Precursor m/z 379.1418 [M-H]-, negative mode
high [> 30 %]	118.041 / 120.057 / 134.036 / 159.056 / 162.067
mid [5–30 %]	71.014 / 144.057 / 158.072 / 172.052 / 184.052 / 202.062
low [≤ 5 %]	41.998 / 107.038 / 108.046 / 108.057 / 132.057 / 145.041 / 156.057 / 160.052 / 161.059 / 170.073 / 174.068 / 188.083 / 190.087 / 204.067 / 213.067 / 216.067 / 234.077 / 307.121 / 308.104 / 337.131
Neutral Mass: 380.1485
Candidate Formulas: C17H29FO4S2 (-0.1 ppm), C13H26F2O10 (-0.9 ppm), C20H20N4O4 (+1.6 ppm), C12H21F5N4O4 (+2.1 ppm), C17H27ClF2N2OS (-2.6 ppm); 53 CHNOPSFCl formulas within 5 ppm
Formula: C20H20N4O4
Fragments: 159.056 C9H7N2O-, 134.036 C6H4N3O-, 120.057 C6H6N3-
Rdbe: 13
Smiles: COc1ccccc1N1CC(C(=O)N2CCC(=O)Nc3ccncc32)CC1=O
Instrument: Orbitrap ID-X
Collision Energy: NCE 45%
